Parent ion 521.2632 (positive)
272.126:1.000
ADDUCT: [2M+Na]+
FORMULA: C14H19NO3
FRAGMENTS: 272.126 C14H19NNaO3+
INSTRUMENT: Bruker timsTOF Pro 2
COLLISION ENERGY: 20/40/60 eV combined
CCS: 273.5
